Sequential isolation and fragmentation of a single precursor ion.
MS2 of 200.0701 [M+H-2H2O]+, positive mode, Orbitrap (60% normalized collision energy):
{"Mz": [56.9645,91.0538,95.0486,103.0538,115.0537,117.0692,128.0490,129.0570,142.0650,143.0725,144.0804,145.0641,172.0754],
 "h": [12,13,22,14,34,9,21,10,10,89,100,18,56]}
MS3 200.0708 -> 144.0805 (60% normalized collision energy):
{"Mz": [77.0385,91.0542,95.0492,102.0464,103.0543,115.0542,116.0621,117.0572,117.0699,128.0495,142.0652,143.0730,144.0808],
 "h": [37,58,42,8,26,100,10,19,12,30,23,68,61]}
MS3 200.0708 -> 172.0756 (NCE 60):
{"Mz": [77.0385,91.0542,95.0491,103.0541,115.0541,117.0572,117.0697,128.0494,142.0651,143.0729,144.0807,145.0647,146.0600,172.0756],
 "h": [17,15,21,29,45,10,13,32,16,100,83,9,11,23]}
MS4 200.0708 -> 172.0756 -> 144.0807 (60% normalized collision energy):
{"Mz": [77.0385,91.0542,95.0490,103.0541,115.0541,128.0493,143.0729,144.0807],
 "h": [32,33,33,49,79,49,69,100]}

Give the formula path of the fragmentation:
C12H10NO2+ -(C2O2)-> C10H10N+
C12H10NO2+ -(CO)-> C11H10NO+ -(CO)-> C10H10N+
Question: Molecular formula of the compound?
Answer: C12H13NO4
Question: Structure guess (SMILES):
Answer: COc1cccc(N2CC(C(=O)O)CC2=O)c1
